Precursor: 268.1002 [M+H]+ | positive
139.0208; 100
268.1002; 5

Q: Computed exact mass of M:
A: 267.0929
Q: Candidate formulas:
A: C13H17NO3S (0.0 ppm), C11H11F2N5O (-0.9 ppm), C8H18ClN5OS (+3.2 ppm), C14H10FN5 (+3.4 ppm), C7H18N5O2PS (+3.9 ppm); 9 CHNOPSFCl formulas within 5 ppm
Q: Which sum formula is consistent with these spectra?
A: C13H17NO3S
Q: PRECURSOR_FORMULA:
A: C13H18NO3S+
Q: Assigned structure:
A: Cc1cc(C(=O)N(CC(=O)O)CC2CC2)c(C)s1
Q: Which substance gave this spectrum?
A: 2-[N-(cyclopropylmethyl)-1-(2,5-dimethylthiophen-3-yl)formamido]acetic acid
Q: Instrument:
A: Orbitrap ID-X
Q: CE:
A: NCE 20%
